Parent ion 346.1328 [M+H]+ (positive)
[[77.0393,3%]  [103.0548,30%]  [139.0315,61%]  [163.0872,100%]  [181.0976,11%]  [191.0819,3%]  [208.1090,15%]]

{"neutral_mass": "345.1244", "candidate_formulas": "C11H19F4N5OS (+2.5 ppm), C18H20ClN3O2 (+3.2 ppm), C11H17ClFN9O (+7.7 ppm); 65 CHNOPSFCl formulas within 10 ppm", "formula": "C18H20ClN3O2", "fragments": "191.0819 C10H11N2O2+, 163.0872 C9H11N2O+, 139.0315 C8H8Cl+, 103.0548 C8H7+, 77.0393 C6H5+", "smiles": "CC(NC(=O)c1cc(N2CCOCC2)ccn1)c1cccc(Cl)c1", "instrument": "Bruker timsTOF Pro 2", "collision_energy": "40 eV", "ccs": "189.2"}
